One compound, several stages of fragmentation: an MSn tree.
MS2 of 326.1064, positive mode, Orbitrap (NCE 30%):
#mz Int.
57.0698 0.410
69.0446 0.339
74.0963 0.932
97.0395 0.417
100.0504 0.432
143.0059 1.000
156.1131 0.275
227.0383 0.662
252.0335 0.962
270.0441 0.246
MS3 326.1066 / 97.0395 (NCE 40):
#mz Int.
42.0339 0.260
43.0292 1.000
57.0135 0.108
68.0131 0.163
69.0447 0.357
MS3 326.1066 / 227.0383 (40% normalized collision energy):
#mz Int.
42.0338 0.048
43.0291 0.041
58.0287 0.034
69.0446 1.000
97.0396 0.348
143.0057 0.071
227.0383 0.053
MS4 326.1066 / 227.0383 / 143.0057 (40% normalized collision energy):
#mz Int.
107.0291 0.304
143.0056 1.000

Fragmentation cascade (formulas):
C15H18ClFN3O2+, minus C11H13ClFNO gives C4H5N2O+
C15H18ClFN3O2+, minus C5H9NO gives C10H9ClFN2O+, minus C3H4N2O gives C7H5ClF+
Ionized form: [M+H]+. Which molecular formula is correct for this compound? C15H17ClFN3O2. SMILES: CCCCNC(=O)Cc1noc(Cc2ccc(F)cc2Cl)n1.
